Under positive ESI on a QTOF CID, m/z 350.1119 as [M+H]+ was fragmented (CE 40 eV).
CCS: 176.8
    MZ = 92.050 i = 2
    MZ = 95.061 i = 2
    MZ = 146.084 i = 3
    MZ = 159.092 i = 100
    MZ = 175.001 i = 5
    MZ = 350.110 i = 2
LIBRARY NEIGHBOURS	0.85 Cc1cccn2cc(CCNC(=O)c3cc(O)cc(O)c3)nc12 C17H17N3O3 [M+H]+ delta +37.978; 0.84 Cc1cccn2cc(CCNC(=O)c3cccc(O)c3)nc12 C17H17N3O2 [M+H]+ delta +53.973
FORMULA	C17H14F3N3O2
PRECURSOR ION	C17H15F3N3O2+
FRAGMENTS	175.001 C7H2F3O2+; 146.084 C9H10N2+
GROUPS	amide, phenol, benzene ring, pyridine, imidazole, aryl fluoride
SMILES	Cc1cccn2cc(CCNC(=O)c3cc(F)c(F)c(O)c3F)nc12
NAME	2,4,5-trifluoro-3-hydroxy-N-(2-{8-methylimidazo[1,2-a]pyridin-2-yl}ethyl)benzamide
